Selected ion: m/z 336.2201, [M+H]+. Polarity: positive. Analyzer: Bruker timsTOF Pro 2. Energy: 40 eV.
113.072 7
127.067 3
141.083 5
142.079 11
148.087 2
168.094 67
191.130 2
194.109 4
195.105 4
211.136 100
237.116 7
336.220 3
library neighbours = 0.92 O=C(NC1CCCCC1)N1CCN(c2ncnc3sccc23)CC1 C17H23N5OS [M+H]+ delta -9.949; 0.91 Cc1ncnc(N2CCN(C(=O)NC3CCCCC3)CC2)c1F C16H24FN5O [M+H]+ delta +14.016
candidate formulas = C14H27F2N5O2 (-1.4 ppm), C17H26FN5O (+2.0 ppm), C16H31ClFN3O (-3.4 ppm), C16H30FNO5 (+6.0 ppm); 15 CHNOPSFCl formulas within 10 ppm
formula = C17H26FN5O
smiles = c1nc(CC)c(F)c(N2CCN(C(=O)NC3CCCCC3)CC2)n1
